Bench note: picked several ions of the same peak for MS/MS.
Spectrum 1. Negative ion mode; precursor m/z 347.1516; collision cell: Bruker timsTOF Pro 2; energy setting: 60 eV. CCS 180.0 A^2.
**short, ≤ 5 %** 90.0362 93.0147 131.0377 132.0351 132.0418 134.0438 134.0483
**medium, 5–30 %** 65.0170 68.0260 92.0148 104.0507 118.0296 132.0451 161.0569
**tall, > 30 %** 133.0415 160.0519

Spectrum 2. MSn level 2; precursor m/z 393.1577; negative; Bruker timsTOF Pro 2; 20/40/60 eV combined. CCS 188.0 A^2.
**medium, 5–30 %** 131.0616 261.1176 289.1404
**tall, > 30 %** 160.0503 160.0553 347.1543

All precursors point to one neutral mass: 348.1589 from 347.1516 as [M-H]-; 348.1595 from 393.1577 as [M+HCOO]-.
{"formula": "C20H20N4O2", "fragments": "from the [M+HCOO]- precursor, 347.1543 C20H19N4O2-; 160.0503 C8H6N3O-", "smiles": "c1cc(OCC(=O)NC2(c3ccccc3)CCC2)cc(-n2cncn2)c1"}
